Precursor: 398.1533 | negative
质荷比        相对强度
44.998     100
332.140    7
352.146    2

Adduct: [M+HCOO]-
Formula: C17H21F2N3O3
Groups: amide, pyridine, piperidine
Smiles: O=C(NC1CC1)C1CCCN(C(=O)c2cccc(OCC(F)F)n2)C1
Instrument: Orbitrap ID-X
Collision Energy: 20% (normalized)
